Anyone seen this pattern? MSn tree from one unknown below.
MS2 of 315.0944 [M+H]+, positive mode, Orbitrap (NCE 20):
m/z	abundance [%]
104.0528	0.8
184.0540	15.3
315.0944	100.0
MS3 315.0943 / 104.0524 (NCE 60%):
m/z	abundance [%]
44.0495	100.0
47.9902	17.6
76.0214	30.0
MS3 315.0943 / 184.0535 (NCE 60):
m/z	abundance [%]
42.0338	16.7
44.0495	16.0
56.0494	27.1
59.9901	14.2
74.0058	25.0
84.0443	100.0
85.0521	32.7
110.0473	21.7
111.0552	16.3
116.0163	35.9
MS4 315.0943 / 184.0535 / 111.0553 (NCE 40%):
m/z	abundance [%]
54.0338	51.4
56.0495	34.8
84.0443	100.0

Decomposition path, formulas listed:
C12H19N4O2S2+, minus C8H9N3O2S gives C4H10NS+
C12H19N4O2S2+, minus C5H9NOS gives C7H10N3OS+, minus C2H3NS gives C5H7N2O+
What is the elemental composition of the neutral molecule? C12H18N4O2S2
Assigned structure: N1(C(=O)C2CN(c3nc(C)ns3)CCO2)CCSCC1
